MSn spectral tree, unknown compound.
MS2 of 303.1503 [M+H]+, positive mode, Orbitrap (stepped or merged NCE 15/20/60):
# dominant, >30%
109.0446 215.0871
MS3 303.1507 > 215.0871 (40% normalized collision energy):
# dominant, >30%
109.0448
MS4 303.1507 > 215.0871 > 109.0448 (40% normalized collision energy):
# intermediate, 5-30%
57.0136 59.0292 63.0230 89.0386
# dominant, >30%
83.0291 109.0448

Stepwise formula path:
C17H20FN2O2+ -(C3H8N2O)-> C14H12FO+ -(C7H6O)-> C7H6F+
Predicted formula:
C17H19FN2O2
Q: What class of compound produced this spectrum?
Carboxylic acids and derivatives / Amino acids, peptides, and analogues
Suggested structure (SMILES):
CC(NCc1ccc(OCc2ccccc2F)cc1)C(N)=O
Molecule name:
Priralfinamide
